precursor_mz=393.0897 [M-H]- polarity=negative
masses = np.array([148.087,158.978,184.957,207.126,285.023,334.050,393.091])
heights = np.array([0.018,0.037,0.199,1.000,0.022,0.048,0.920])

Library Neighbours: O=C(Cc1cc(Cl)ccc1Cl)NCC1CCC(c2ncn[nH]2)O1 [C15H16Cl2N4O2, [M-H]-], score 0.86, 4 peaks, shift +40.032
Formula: C18H20Cl2N4O2
Rdbe: 10
Smiles: CC(=O)NC1CN(C(=O)Cc2cc(Cl)ccc2Cl)CC1c1ccnn1C
Instrument: Bruker timsTOF Pro 2
Collision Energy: 20 eV
Ccs: 192.3
